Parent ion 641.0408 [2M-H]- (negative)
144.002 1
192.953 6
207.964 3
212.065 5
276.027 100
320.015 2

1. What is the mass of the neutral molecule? 321.0238
2. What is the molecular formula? C12H13ClFNO4S
3. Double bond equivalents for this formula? 6
4. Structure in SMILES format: O=C(O)C1CCCN(S(=O)(=O)c2cc(F)cc(Cl)c2)C1
5. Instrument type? Bruker timsTOF Pro 2
6. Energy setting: 60 eV
7. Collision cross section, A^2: 225.7
